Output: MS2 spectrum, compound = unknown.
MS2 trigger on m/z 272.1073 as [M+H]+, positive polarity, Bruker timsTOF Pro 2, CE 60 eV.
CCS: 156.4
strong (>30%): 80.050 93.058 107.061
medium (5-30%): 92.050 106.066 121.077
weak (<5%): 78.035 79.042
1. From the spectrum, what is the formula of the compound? C11H17N3O3S
2. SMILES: O=S(C)(=O)N(C)CC(=O)N(C)Cc1ccncc1
